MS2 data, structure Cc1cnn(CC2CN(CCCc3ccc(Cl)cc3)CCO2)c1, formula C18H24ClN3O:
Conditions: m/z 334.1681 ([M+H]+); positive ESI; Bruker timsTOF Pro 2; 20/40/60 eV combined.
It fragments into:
Peak m/z,abundance,label
72.082,38,C4H10N+
83.061,25,C4H7N2+
94.065,23,C6H8N+
95.061,53,C5H7N2+
114.092,85,C6H12NO+
121.077,184,C7H9N2+
125.016,215,C7H6Cl+
139.087,256,C7H11N2O+
252.116,94,C14H19ClNO+
334.169,999,C18H25ClN3O+
